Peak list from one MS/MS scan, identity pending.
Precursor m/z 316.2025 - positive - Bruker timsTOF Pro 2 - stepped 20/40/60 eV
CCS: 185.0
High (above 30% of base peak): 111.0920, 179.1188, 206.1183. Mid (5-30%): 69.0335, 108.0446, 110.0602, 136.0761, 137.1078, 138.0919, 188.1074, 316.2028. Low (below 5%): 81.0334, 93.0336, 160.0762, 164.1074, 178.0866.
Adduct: [M+H]+
Neutral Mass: 315.1947
Precursor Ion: C18H26N3O2+
Fragments: 206.1183 C12H16NO2+, 179.1188 C10H15N2O+, 111.0920 C6H11N2+
Formula: C18H25N3O2
Rdbe: 8
Groups: amide; benzene ring; pyrazole
Smiles: CCOc1ccc(NC(=O)CC(C)n2nc(C)c(C)c2C)cc1
Name: N-(4-ethoxyphenyl)-3-(3,4,5-trimethyl-1H-pyrazol-1-yl)butanamide
